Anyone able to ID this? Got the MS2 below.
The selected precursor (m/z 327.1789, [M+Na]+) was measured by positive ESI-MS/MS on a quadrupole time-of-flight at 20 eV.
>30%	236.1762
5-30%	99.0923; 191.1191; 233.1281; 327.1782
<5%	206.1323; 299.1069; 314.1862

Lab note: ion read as [M+Na]+, so M = 327.1789 - 22.9892 = 304.1897 Da.
Accurate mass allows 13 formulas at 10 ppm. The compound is C16H24N4O2 (-0.8 ppm, 7 rings plus double bonds).
Fragment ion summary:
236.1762 C13H22N3O+, loss of C3H2NNaO
191.1191 C11H15N2O+, loss of C5H9N2NaO
99.0923 C5H11N2+, loss of C11H13N2NaO2
Observed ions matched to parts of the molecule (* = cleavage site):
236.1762 *CN1CCN(C(=O)NCC2CC=CCC2)CC1
99.0923 *CN1CCN(*)CC1
The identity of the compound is O=C(NCC1CC=CCC1)N1CCN(Cc2ccon2)CC1, formula C16H24N4O2.
